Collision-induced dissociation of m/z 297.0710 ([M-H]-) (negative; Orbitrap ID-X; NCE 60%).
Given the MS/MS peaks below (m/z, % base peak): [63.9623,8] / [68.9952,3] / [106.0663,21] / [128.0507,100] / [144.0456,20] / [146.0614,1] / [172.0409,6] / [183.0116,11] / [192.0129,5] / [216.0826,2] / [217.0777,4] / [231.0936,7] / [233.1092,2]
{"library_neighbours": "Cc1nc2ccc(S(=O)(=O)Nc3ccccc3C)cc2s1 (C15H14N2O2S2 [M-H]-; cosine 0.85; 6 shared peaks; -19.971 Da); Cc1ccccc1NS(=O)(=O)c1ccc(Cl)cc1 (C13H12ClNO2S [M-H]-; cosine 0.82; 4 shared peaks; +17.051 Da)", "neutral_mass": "298.0776", "candidate_formulas": "C16H14N2O2S (+2.3 ppm), C21H11FO (-3.7 ppm), C15H19ClO2S (-3.9 ppm); 25 CHNOPSFCl formulas within 5 ppm", "formula": "C16H14N2O2S", "precursor_ion": "C16H13N2O2S-", "fragments": "192.0129 C9H6NO2S-, 128.0507 C9H6N-, 106.0663 C7H8N-, 63.9623 O2S-", "smiles": "Cc1ccccc1NS(=O)(=O)c1cccc2ncccc12"}
